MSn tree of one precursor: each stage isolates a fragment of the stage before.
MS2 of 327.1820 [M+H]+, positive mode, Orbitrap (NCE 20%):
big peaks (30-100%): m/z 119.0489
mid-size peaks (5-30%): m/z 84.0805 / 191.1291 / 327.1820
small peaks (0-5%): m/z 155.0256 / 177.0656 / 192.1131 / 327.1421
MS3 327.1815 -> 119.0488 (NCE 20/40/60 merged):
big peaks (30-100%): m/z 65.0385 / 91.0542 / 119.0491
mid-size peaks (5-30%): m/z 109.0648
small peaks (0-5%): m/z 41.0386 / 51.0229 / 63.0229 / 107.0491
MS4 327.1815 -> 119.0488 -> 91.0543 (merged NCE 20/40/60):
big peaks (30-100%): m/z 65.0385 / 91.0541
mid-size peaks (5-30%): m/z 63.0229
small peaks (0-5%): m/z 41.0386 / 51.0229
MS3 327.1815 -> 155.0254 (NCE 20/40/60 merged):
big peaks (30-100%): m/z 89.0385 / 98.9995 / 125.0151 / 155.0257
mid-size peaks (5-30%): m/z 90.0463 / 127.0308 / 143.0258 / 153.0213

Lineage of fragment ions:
C18H23N4O2+ -(C10H16N4O)-> C8H7O+ -(CO)-> C7H7+
1. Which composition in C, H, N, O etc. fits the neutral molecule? C18H22N4O2
2. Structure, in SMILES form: Cc1cc(C(=O)N2CCC(NC(=O)c3ccccc3C)CC2)n[nH]1
